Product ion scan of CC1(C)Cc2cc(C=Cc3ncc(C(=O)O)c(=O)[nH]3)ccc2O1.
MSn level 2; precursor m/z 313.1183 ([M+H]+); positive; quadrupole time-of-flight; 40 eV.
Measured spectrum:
68.998 ... 27
158.061 ... 24
175.076 ... 44
183.080 ... 12
185.084 ... 11
200.108 ... 34
253.061 ... 15 <C14H9N2O3+>
295.109 ... 100 <C17H15N2O3+>
Ion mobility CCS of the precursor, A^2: 182.1
